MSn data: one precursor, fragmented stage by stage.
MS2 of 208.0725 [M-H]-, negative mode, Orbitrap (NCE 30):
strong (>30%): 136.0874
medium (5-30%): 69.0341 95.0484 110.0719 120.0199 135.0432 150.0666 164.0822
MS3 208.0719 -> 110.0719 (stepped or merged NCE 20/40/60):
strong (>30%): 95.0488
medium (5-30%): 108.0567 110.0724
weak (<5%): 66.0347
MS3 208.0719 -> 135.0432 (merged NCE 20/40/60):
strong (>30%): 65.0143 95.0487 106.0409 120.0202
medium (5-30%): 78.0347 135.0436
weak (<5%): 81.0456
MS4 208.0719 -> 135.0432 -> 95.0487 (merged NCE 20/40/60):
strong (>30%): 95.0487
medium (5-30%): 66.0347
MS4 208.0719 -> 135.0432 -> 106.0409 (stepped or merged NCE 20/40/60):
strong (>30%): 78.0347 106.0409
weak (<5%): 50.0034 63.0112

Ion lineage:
C9H10N3O3- -(C4H2O3)-> C5H8N3-
C9H10N3O3- -(C3H5O2)-> C6H5N3O- -(C2O)-> C4H5N3-
C9H10N3O3- -(C3H5O2)-> C6H5N3O- -(CHO)-> C5H4N3-
Formula: C9H11N3O3
Smiles: Cc1cc2n(n1)CCC(=O)N2CC(=O)O
